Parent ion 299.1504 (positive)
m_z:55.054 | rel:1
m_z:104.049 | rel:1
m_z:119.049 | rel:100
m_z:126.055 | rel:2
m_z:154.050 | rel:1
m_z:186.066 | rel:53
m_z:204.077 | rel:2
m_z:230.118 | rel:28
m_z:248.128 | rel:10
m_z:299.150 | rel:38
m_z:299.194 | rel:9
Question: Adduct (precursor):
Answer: [M+H]+
Question: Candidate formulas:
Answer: C8H20ClFN8O (-0.5 ppm), C16H18N4O2 (+0.5 ppm), C8H22N6O4S (+2.7 ppm), C10H24Cl2N6 (-2.8 ppm), C13H19FN4O3 (-3.3 ppm); 14 CHNOPSFCl formulas within 5 ppm
Question: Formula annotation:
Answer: C16H18N4O2
Question: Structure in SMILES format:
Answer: O=C(c1cccc(Cn2ccnn2)c1)N1CC2COCC2C1
Question: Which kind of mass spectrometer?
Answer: Orbitrap ID-X
Question: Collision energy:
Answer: NCE 20
